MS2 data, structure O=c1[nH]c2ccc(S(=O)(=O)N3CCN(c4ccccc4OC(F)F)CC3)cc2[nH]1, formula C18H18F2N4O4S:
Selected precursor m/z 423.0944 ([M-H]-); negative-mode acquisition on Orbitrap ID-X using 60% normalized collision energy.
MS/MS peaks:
41.9981  5%, 93.0216  3%, 107.0248  9%, 132.0327  100%, 133.0405  4%, 135.0198  15%, 148.0277  58%, 212.0137  6%
